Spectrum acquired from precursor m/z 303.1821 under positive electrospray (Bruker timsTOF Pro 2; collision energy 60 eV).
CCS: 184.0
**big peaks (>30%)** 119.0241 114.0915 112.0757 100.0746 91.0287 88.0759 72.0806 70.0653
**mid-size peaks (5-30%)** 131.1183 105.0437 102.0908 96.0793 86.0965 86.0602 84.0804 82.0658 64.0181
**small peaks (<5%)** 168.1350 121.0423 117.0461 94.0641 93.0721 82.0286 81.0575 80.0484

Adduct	[M+H]+
Formula	C16H22N4O2
Smiles	CN1CCOC(CN(CC2CC2)C(=O)c2cc(C#N)c[nH]2)C1
Name	4-cyano-N-(cyclopropylmethyl)-N-[(4-methylmorpholin-2-yl)methyl]-1H-pyrrole-2-carboxamide
